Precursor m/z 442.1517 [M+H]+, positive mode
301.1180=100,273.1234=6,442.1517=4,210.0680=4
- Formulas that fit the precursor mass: C20H26F2N3O2PS (-1.6 ppm), C13H25Cl2F4N7O (+2.4 ppm), C23H24ClN3O4 (-2.5 ppm), C11H21ClF5N9O2 (+3.9 ppm); 109 CHNOPSFCl formulas within 5 ppm
- Best-fit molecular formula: C23H24ClN3O4
- Fragment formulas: 301.1180 C16H17N2O4+; 273.1234 C15H17N2O3+; 210.0680 C11H13ClNO+
- Identify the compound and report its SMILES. COc1ccc(-c2ccc(=O)n(CCCC(=O)Nc3cccc(Cl)c3C)n2)cc1OC
- Instrument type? Orbitrap ID-X
- CE: 20% (normalized)
